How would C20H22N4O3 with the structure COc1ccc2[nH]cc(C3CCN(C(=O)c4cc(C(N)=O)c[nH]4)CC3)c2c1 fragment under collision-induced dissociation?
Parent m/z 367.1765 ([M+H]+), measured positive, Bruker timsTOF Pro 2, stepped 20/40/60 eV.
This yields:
m=84.0810 h=49 "C5H10N+"
m=94.0288 h=8 "C5H4NO+"
m=120.0083 h=28 "C6H2NO2+"
m=136.0759 h=9
m=137.0348 h=17 "C6H5N2O2+"
m=148.0757 h=4 "C9H10NO+"
m=160.0757 h=5 "C10H10NO+"
m=173.0833 h=5
m=186.0917 h=4 "C12H12NO+"
m=214.1224 h=8 "C14H16NO+"
m=220.1084 h=4 "C11H14N3O2+"
m=229.0971 h=5 "C13H13N2O2+"
m=231.1496 h=100 "C14H19N2O+"
m=257.1283 h=7 "C15H17N2O2+"
m=350.1498 h=71 "C20H20N3O3+"
m=367.1768 h=17 "C20H23N4O3+"
